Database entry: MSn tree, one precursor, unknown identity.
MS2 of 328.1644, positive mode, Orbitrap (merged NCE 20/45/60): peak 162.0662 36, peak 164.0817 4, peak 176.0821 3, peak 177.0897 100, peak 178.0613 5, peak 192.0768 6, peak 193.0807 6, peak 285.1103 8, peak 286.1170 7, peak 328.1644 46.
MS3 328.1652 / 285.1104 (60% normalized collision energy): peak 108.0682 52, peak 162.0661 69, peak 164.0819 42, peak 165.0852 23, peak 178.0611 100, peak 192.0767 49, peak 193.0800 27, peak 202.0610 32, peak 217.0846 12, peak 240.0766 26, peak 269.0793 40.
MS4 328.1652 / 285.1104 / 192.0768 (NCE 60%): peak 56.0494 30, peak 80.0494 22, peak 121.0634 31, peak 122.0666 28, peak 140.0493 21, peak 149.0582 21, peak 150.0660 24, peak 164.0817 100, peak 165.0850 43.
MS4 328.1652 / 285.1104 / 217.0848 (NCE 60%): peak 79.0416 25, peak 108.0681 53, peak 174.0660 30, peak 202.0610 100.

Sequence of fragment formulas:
C18H22N3O3+, minus C3H7 gives C15H15N3O3+, minus C6H5O gives C9H10N3O2+
1. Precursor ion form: [M+H]+
2. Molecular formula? C18H21N3O3
3. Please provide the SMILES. CCCOc1cccc(Oc2cc3c(cc2N)n(C)c(=O)n3C)c1
